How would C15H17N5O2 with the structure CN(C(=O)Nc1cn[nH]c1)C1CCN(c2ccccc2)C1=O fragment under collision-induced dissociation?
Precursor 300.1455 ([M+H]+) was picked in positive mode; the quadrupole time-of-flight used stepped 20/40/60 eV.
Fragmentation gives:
data = [(77.0388, 0.04, "C6H5+"), (81.0447, 0.04, "C4H5N2+"), (93.0576, 0.06, "C6H7N+"), (94.0408, 0.16, "C4H4N3+"), (96.0453, 0.05, "C5H6NO+"), (98.0605, 0.05, "C5H8NO+"), (106.0660, 0.30, "C7H8N+"), (110.0357, 0.56, "C4H4N3O+"), (122.0356, 0.15, "C5H4N3O+"), (122.0723, 0.04), (150.0671, 0.32, "C7H8N3O+"), (179.0572, 0.72, "C7H7N4O2+"), (189.1034, 0.05, "C11H13N2O+"), (191.1187, 0.52, "C11H15N2O+"), (207.0884, 1.00, "C9H11N4O2+"), (300.1461, 0.67, "C15H18N5O2+")]
Ion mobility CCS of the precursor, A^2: 172.6
